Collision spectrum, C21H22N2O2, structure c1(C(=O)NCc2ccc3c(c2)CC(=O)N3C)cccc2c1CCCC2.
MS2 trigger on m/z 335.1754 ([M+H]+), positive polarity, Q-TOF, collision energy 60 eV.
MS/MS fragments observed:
132.081 <100>
160.076 <51>
117.057 <18>
130.066 <16>
131.073 <13>
91.054 <10>
CCS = 189.7
